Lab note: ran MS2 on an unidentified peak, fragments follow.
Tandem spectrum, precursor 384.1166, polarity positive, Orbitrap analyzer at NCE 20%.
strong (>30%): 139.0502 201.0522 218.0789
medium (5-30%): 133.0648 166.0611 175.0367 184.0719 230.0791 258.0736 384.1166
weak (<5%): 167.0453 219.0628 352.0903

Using [M+H]+, the arithmetic 384.1166 - 1.0073 gives 383.1093 Da for M.
Mass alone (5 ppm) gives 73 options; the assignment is C17H16F3N3O4, error +0.1 ppm, RDBE 10.
Fragment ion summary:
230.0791 C11H11F3NO+, loss of C6H6N2O3
218.0789 C10H11F3NO+, loss of C7H6N2O3
201.0522 C10H8F3O+, loss of C7H9N3O3
184.0719 C7H10N3O3+, loss of C10H7F3O
175.0367 C8H6F3O+, loss of C9H11N3O3
166.0611 C7H8N3O2+, loss of C10H9F3O2
139.0502 C6H7N2O2+, loss of C11H10F3NO2
Substructure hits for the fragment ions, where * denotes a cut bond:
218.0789 *NC1(c2ccc(OC(F)(F)F)cc2)CC1
201.0522 *C1(c2ccc(OC(F)(F)F)cc2)CC1
184.0719 *NC(=O)Cn1cc(C(=O)OC)cn1
139.0502 *Cn1cc(C(=O)OC)cn1
It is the C17H16F3N3O4 compound drawn as COC(=O)c1cnn(CC(=O)NC2(c3ccc(OC(F)(F)F)cc3)CC2)c1.
